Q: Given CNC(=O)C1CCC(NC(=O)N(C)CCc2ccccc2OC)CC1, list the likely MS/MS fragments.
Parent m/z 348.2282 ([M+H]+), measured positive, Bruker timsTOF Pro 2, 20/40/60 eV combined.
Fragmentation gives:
strong (>30%): 135.081 [C9H11O+] 166.123 [C10H16NO+]
medium (5-30%): 77.040 [C6H5+] 79.056 [C6H7+] 103.055 [C8H7+] 105.071 [C8H9+] 192.103 [C11H14NO2+] 348.229 [C19H30N3O3+]
weak (<5%): 120.058 140.108 [C8H14NO+]
